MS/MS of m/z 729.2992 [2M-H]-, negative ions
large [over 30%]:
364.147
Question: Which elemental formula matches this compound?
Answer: C21H20FN3O2
Question: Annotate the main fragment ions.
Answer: 364.147 C21H19FN3O2-
Question: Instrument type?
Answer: Bruker timsTOF Pro 2
Question: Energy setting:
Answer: 20 eV
Question: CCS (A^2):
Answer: 265.0
